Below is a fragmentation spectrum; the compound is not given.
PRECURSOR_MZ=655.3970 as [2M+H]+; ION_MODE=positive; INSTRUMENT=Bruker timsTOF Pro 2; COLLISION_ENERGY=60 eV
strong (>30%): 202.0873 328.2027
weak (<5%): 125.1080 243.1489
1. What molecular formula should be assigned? C19H25N3O2
2. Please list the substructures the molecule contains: amide; lactam; secondary amine; benzene ring; piperidine; pyrrolidine
3. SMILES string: O=C1CCCN1Cc1ccc(C(=O)N2CCCC3CNCC32)cc1
